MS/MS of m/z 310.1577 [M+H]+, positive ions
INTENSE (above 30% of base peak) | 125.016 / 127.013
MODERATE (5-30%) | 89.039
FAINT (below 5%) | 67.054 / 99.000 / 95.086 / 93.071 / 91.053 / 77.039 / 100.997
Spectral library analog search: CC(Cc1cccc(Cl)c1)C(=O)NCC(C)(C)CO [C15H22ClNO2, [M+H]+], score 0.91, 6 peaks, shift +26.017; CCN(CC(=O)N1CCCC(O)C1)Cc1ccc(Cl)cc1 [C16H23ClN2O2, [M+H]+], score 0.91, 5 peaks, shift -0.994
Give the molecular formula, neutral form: C17H24ClNO2
Ion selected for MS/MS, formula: C17H25ClNO2+
Compound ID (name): 3-(3-chlorophenyl)-N-{[1-(2-hydroxyethyl)cyclobutyl]methyl}-2-methylpropanamide
Inferred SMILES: C1(CCO)(CNC(=O)C(C)Cc2cccc(Cl)c2)CCC1
MS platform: Bruker timsTOF Pro 2
Collision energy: 60 eV
Collision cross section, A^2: 169.2
